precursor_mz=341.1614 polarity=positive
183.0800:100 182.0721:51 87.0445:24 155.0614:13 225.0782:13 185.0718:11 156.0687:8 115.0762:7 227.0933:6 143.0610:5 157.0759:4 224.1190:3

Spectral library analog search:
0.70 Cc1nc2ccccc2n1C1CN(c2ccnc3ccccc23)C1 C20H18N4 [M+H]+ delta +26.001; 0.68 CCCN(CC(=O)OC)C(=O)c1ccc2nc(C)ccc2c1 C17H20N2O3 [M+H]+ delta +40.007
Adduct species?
[M+H]+
Candidate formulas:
C18H20N4O3 (+1.7 ppm), C15H27ClF2N2S (-3.0 ppm), C13H26FN2O5P (-6.5 ppm); 49 CHNOPSFCl formulas within 10 ppm
Empirical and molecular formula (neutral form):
C18H20N4O3
Identify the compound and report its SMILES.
CCOC1(c2nnc(-c3cnn(-c4ccccc4C)c3)o2)CCOC1
MS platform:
Bruker timsTOF Pro 2
CE:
40 eV
CCS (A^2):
188.4
